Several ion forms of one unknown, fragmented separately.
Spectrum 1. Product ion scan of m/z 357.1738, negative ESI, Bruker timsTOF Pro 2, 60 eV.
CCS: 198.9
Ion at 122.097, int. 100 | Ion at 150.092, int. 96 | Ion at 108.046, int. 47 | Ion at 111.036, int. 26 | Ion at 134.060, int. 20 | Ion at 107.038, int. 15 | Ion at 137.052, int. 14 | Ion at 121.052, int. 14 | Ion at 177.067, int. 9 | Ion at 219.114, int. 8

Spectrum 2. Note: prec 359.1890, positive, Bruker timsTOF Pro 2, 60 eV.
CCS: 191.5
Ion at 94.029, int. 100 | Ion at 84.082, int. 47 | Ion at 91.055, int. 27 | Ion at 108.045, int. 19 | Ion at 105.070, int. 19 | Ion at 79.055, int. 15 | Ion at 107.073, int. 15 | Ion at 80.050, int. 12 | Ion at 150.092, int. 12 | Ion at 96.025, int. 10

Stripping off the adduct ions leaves 358.1811 from 357.1738 as [M-H]-; 358.1817 from 359.1890 as [M+H]+.
Formula: C19H23FN4O2
Fragments: from the [M-H]- precursor, 150.092 C9H12NO-; 134.060 C8H8NO-; 122.097 C8H12N-; 111.036 C5H4FN2-; 108.046 C6H6NO-
Smiles: CC(C)Cc1cc(C(=O)N2CCN(c3ccc(F)cn3)CC2)cc(O)n1
